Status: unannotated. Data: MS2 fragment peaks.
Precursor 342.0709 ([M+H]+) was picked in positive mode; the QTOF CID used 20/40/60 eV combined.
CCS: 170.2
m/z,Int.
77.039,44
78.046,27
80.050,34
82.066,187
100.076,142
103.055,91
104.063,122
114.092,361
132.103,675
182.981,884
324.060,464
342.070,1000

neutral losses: H2O (water) to 324.060
formula: C15H20BrNO3
rdbe: 6
name: 2-(3-bromo-4-methylphenyl)-1-[(2S,4S)-2-(hydroxymethyl)-4-methoxypyrrolidin-1-yl]ethan-1-one
smiles: COC1CC(CO)N(C(=O)Cc2ccc(C)c(Br)c2)C1
